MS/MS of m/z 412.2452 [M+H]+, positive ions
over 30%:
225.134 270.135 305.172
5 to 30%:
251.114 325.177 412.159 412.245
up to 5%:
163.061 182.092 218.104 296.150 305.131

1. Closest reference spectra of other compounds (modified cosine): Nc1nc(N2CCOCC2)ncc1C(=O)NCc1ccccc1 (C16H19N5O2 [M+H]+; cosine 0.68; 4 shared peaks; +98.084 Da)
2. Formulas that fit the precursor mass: C18H33ClF3N5 (+0.6 ppm), C21H29N7O2 (-0.9 ppm), C19H39FNO3PS (+1.7 ppm), C16H29F4N7O (+2.3 ppm), C19H42NO2PS2 (-3.7 ppm); 31 CHNOPSFCl formulas within 5 ppm
3. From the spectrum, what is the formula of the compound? C21H29N7O2
4. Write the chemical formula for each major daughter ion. 325.177 C17H21N6O+; 305.172 C14H21N6O2+; 296.150 C16H18N5O+; 270.135 C14H16N5O+; 163.061 C7H7N4O+
5. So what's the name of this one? 4-AMINO-N-BENZYL-2-(4-{[(PROPAN-2-YL)CARBAMOYL]METHYL}PIPERAZIN-1-YL)PYRIMIDINE-5-CARBOXAMIDE
6. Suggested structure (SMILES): CC(C)NC(=O)CN1CCN(c2ncc(C(=O)NCc3ccccc3)c(N)n2)CC1
7. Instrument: Orbitrap ID-X
8. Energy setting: NCE 30
